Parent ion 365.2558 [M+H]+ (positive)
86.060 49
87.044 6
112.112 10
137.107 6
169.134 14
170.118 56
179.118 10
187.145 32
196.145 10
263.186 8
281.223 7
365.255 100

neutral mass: 364.2474
formula: C19H32N4O3
fragments: 263.186 C14H23N4O+; 196.145 C10H18N3O+; 187.145 C9H19N2O2+; 179.118 C10H15N2O+; 170.118 C9H16NO2+; 169.134 C9H17N2O+; 112.112 C7H14N+; 86.060 C4H8NO+
name: 4-(2,2-dimethylpropanamido)-N-[1-(5-methyl-1,2,4-oxadiazol-3-yl)cycloheptyl]butanamide
smiles: Cc1nc(C2(NC(=O)CCCNC(=O)C(C)(C)C)CCCCCC2)no1
instrument: Bruker timsTOF Pro 2
collision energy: 20 eV
ccs: 194.8
